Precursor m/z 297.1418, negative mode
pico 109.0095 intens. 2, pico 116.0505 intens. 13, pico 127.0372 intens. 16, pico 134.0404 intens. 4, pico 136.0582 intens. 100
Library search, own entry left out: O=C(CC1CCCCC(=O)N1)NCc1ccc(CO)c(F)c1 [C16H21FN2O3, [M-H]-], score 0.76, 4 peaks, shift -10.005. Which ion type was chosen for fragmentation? [M-H]-. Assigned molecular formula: C15H20F2N2O2. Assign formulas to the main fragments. 134.0404 C8H5FN-, 127.0372 C7H5F2-, 116.0505 C8H6N-. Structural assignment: CC1(C)OCCC1NC(=O)NCc1ccc(C(F)F)cc1. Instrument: Bruker timsTOF Pro 2. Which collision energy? 40 eV. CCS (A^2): 174.3.
